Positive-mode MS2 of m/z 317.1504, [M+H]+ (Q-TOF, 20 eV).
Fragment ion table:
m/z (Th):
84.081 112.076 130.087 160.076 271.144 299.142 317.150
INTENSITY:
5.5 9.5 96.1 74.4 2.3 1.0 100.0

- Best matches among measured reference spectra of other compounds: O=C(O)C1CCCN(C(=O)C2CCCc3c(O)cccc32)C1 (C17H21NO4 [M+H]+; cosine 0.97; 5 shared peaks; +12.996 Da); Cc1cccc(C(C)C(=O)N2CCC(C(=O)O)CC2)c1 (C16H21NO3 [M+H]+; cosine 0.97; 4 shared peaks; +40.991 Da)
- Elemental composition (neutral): C17H20N2O4
- Key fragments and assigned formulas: 160.076 C10H10NO+, 130.087 C6H12NO2+, 112.076 C6H10NO+
- Ring/double-bond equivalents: 9
- Name: 1-[2-(5-methoxy-1H-indol-3-yl)acetyl]-3-methylpyrrolidine-3-carboxylic acid
- Predicted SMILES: COc1ccc2[nH]cc(CC(=O)N3CCC(C)(C(=O)O)C3)c2c1
